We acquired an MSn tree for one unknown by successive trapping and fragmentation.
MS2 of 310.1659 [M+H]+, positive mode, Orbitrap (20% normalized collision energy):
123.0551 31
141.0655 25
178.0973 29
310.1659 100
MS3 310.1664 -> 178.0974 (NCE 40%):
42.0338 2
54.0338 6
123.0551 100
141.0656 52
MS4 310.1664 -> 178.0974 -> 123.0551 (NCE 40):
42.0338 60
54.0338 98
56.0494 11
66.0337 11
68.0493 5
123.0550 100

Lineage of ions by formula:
C17H20N5O+ -(C8H8N2)-> C9H12N3O+ -(C3H5N)-> C6H7N2O+
FORMULA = C17H19N5O
SMILES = Cc1cc(C(=O)N2CC(n3c(C)nc4ccccc43)C2)nn1C
